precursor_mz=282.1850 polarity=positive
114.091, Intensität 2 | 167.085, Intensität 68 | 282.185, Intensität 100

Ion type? [M+H]+. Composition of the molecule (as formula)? C19H23NO. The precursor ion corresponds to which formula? C19H24NO+. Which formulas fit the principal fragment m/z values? 167.085 C13H11+. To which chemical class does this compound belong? Benzenoids > Benzene and substituted derivatives > Diphenylmethanes. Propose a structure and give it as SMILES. CN1CCC(OC(c2ccccc2)c2ccccc2)CC1. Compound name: diphenylpyraline. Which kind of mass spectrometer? Orbitrap ID-X. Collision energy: 20% (normalized).
